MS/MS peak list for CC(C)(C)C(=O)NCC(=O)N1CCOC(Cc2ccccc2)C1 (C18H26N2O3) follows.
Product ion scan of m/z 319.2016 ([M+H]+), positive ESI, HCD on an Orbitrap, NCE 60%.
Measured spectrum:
strong (>30%): 57.070 [C4H9+] 91.054 [C7H7+]
medium (5-30%): 56.049 [C3H6N+] 74.060 [C3H8NO+] 117.070 [C9H9+] 178.123 [C11H16NO+]
